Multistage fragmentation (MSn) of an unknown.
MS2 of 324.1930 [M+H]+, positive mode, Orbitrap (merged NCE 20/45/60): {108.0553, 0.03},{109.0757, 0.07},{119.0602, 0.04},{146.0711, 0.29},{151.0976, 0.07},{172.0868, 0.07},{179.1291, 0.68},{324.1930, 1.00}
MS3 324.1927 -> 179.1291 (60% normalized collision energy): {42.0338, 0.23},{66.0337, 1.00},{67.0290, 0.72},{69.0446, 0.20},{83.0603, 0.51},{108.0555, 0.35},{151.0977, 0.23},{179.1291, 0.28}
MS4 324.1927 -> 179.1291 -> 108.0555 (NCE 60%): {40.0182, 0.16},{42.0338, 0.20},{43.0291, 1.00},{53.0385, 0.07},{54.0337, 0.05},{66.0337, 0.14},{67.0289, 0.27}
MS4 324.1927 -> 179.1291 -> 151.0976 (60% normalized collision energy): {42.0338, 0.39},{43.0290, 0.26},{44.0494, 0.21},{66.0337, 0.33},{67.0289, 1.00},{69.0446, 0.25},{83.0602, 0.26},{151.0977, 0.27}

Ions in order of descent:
C17H22N7+ -(C8H7N3)-> C9H15N4+ -(C4H9N)-> C5H6N3+
C17H22N7+ -(C8H7N3)-> C9H15N4+ -(C2H4)-> C7H11N4+
{"formula": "C17H21N7", "smiles": "N#Cc1ccnc(N2CCN(c3nc(C)cc(NCC)n3)CC2)c1"}
